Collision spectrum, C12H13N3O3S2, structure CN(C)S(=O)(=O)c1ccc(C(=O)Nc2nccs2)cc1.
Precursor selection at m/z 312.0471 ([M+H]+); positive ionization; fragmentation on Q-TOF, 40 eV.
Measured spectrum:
High at m/z 148.076.
Mid at m/z 212.038 [C9H10NO3S+] 92.016 [C2H6NOS+] 120.081.
Low at m/z 77.038 [C6H5+] 105.033 [C7H5O+] 105.057.
